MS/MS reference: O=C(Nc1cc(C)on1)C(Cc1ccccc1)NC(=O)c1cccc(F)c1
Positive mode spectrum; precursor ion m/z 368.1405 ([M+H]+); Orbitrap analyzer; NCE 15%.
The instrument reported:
tall (30-100%): 99.0551 [C4H7N2O+] 242.0975 [C15H13FNO+]
medium (5-30%): 123.0246 [C7H4FO+] 270.0924 [C16H13FNO2+]
short (0-5%): 368.1405 [C20H19FN3O3+]
